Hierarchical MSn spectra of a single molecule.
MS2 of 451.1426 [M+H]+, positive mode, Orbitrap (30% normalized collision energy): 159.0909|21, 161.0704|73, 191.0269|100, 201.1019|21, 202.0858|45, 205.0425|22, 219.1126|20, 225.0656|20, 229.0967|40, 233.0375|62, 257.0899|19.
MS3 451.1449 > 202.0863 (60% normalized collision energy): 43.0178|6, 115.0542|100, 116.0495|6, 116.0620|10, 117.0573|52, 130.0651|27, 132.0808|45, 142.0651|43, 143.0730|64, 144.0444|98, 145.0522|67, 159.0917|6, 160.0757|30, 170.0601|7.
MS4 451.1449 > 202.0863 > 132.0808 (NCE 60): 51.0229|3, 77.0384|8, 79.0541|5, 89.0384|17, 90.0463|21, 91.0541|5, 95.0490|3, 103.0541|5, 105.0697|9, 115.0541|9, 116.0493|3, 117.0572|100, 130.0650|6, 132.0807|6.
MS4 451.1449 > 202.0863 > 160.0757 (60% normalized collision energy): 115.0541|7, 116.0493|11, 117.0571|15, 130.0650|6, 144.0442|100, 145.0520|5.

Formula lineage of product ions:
C23H23N4O4S+ -(C11H11N3O2S)-> C12H12NO2+ -(C3H2O2)-> C9H10N+
C23H23N4O4S+ -(C11H11N3O2S)-> C12H12NO2+ -(C2H2O)-> C10H10NO+
Give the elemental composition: C23H22N4O4S. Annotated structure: COC(=O)C(Cc1c[nH]c2ccccc12)NC(=O)CSCc1nc(=O)c2ccccc2[nH]1. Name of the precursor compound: methyl rac-(2S)-3-(1H-indol-3-yl)-2-[[2-[(4-oxo-3H-quinazolin-2-yl)methylsulfanyl]acetyl]amino]propanoate.
